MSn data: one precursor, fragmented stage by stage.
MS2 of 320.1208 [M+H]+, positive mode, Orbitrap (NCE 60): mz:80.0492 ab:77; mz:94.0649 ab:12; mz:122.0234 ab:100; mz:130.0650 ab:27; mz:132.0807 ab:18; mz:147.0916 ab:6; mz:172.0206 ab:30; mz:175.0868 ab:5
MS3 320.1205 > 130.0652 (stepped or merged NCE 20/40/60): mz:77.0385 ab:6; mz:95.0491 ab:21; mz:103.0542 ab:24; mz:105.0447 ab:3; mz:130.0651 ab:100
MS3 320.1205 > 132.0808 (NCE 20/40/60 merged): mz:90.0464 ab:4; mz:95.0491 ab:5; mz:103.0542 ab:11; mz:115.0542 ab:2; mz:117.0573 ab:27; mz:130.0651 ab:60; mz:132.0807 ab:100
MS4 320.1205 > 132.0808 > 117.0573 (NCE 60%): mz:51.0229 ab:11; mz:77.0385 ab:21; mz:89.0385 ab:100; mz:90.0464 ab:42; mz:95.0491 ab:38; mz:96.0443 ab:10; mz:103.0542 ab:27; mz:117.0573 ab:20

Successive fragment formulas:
C16H16F2N3O2+ -(C7H8F2N2O2)-> C9H8N+
C16H16F2N3O2+ -(C7H6F2N2O2)-> C9H10N+ -(CH3)-> C8H7N+
Question: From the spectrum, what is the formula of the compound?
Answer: C16H15F2N3O2
Question: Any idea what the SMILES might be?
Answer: O=C(c1ccc(OC(F)F)nc1)N1CCCC1c1ccncc1
